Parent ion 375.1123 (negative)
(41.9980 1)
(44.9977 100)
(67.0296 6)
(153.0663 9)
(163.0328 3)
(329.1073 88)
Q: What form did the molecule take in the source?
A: [M+HCOO]-
Q: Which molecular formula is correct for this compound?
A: C16H18N4O2S
Q: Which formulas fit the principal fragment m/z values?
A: 329.1073 C16H17N4O2S-; 153.0663 C7H9N2O2-; 67.0296 C3H3N2-
Q: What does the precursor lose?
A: CH2O2 (formic acid from the adduct) to 329.1073
Q: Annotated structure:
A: Cc1noc(C)c1CC(=O)NCC(c1cccs1)n1cccn1
Q: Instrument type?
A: Orbitrap ID-X
Q: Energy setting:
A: 20% (normalized)
